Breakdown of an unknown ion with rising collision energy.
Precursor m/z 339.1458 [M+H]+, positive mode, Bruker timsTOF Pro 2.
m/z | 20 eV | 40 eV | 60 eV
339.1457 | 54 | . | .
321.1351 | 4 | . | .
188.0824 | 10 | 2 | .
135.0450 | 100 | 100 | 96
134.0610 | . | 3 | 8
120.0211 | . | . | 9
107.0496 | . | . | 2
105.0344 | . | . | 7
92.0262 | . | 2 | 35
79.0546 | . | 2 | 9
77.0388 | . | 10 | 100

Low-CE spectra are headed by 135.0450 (C8H7O2+); high-CE spectra are headed by 77.0388 (C6H5+).
- Fragment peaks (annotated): 135.0450 C8H7O2+, 77.0388 C6H5+
- Write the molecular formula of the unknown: C18H18N4O3
- Annotated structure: COc1ccc(-c2nc(CNC(=O)c3ccccc3OC)n[nH]2)cc1
